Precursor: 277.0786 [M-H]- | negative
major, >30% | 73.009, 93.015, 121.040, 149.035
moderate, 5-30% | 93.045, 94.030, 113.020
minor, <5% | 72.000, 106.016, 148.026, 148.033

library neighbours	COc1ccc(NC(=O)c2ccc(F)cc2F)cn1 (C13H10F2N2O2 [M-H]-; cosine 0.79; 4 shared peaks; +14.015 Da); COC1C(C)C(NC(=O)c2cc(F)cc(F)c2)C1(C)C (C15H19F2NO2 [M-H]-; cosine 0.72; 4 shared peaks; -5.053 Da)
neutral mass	278.0867
formula	C14H12F2N2O2
smiles	COc1ccc(NC(=O)c2cc(F)cc(F)c2)c(C)n1
instrument	Bruker timsTOF Pro 2
collision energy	60 eV
ccs	160.7
